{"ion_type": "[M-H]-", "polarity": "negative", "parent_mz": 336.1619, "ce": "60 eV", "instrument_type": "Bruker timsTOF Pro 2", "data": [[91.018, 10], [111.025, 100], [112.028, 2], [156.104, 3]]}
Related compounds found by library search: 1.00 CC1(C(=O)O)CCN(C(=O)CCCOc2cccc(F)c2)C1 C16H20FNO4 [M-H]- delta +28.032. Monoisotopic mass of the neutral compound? 337.1689. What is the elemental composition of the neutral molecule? C18H24FNO4. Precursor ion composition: C18H23FNO4-. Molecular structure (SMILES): O=C(O)CCC1CCCN(C(=O)CCCOc2ccccc2F)C1.
